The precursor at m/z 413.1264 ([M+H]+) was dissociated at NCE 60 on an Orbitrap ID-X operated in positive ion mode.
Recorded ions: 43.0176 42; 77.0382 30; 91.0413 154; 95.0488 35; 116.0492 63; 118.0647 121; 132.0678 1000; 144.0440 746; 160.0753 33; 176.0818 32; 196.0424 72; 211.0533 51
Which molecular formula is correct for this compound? C20H20N4O4S
Annotated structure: O=C(NN=C(C)c1ccc(NS(C)(=O)=O)cc1)c1c(-c2ccccc2)noc1C
Give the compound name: N-(4-{N-[(5-methyl-3-phenyl-4-isoxazolyl)carbonyl]ethanehydrazonoyl}phenyl)methanesulfonamide
